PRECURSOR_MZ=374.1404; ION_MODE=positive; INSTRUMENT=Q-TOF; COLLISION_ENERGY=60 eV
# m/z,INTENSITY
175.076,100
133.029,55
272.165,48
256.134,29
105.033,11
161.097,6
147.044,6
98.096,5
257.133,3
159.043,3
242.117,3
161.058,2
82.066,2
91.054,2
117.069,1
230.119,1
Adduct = [M+Na]+
Formula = C18H25NO4S
Smiles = C1CCN(C(=O)c2cccc3c2OCC3(C)C)C(CS(C)(=O)=O)C1
